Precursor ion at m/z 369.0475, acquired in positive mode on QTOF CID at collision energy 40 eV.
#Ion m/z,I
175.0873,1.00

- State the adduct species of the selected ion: [M+H]+
- Which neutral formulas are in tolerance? C16H14ClFN2O3S (+1.2 ppm), C11H14ClF5N2O2S (+4.8 ppm), C13H15Cl2F5O2 (+9.0 ppm), C16H13FO7S (+9.8 ppm); 182 CHNOPSFCl formulas within 10 ppm
- What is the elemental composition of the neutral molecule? C16H14ClFN2O3S
- Ion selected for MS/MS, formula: C16H15ClFN2O3S+
- Note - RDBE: 10
- Can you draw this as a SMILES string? CN1CCc2c(NS(=O)(=O)c3cc(F)ccc3Cl)cccc2C1=O
